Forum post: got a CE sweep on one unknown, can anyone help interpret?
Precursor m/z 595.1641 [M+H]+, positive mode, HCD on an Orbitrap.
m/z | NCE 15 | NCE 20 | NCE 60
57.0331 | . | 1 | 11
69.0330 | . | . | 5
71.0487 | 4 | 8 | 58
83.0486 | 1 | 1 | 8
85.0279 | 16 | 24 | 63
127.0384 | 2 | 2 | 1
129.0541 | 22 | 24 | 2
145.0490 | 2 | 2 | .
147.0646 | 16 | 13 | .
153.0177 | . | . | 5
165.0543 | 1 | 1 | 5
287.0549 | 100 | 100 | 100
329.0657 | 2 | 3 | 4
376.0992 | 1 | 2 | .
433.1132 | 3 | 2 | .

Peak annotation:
287.0549 C15H11O6+, 147.0646 C6H11O4+, 129.0541 C6H9O3+, 85.0279 C4H5O2+, 71.0487 C4H7O+, 57.0331 C3H5O+
Top-ranked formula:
C27H30O15
Chemical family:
Phenylpropanoids and polyketides / Flavonoids
NP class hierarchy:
Shikimates and Phenylpropanoids; Flavonoids
Please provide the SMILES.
CC1OC(Oc2c(-c3ccc(O)cc3)oc3cc(O)cc(O)c3c2=O)C(OC2OC(CO)C(O)C(O)C2O)C(O)C1O
Proposed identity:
Kaempferol-3-O-glucosyl(1-2)rhamnoside
